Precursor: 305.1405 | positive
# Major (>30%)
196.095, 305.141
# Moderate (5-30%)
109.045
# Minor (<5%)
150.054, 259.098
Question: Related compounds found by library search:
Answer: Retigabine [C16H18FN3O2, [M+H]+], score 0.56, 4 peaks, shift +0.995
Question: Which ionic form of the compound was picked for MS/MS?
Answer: [M+H]+
Question: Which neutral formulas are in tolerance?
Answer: C15H25FOS2 (+0.5 ppm), C15H17FN4O2 (-1.1 ppm), C14H21FO6 (+3.3 ppm), C8H17FN10S (-3.3 ppm), C12H23F3O3S (+4.0 ppm); 20 CHNOPSFCl formulas within 5 ppm
Question: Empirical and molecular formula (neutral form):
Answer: C15H17FN4O2
Question: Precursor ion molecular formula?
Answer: C15H18FN4O2+
Question: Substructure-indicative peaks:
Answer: 109.045 = fluorobenzyl
Question: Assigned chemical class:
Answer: Benzylamines
Question: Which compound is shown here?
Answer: Flupirtine
Question: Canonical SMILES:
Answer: CCOC(=O)Nc1ccc(NCc2ccc(F)cc2)nc1N
Question: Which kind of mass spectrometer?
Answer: Orbitrap ID-X
Question: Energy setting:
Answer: NCE 15
